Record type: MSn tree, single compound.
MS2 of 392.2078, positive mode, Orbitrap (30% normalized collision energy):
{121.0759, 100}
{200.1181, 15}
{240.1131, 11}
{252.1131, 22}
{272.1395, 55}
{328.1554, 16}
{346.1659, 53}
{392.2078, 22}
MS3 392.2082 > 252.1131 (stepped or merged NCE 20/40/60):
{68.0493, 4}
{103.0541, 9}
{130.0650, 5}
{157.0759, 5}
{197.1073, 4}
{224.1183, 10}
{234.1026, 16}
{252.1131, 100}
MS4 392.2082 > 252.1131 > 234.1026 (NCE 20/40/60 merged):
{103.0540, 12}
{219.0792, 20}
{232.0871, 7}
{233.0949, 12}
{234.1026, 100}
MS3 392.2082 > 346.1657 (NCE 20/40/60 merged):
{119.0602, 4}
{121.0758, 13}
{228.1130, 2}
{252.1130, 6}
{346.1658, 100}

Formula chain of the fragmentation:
C22H26N5O2+ -(C7H12N2O)-> C15H14N3O+ -(H2O)-> C15H12N3+
C22H26N5O2+ -(C2H6O)-> C20H20N5O+
Question: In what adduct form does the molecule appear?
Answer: [M+H]+
Question: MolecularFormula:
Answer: C22H25N5O2
Question: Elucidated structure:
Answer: CCOC(=O)c1nc2cc(C)c(C)cc2nc1N1CCN(c2ccccn2)CC1
Question: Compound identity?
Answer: ETHYL 6,7-DIMETHYL-3-[4-(PYRIDIN-2-YL)PIPERAZIN-1-YL]QUINOXALINE-2-CARBOXYLATE
